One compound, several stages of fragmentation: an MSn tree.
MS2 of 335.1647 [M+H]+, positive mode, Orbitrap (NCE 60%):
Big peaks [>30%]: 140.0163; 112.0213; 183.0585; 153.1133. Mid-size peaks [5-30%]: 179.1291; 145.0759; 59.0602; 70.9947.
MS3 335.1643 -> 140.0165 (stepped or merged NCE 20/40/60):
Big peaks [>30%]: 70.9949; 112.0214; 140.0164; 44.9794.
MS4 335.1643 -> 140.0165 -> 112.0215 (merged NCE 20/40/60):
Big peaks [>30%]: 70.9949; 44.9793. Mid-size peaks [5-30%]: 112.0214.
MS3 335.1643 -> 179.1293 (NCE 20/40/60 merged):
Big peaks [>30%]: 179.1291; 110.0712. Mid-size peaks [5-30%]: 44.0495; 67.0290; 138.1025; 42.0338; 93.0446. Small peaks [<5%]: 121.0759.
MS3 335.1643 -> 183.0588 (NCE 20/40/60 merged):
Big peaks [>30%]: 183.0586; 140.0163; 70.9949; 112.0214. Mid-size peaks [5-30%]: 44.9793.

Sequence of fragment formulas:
C15H23N6OS+ -(C9H17N5)-> C6H6NOS+ -(CO)-> C5H6NS+
C15H23N6OS+ -(C6H8N2OS)-> C9H15N4+
C15H23N6OS+ -(C7H12N4)-> C8H11N2OS+
formula	C15H22N6OS
smiles	CCNc1cc(NCCNC(=O)c2sc(C)nc2C)nc(C)n1
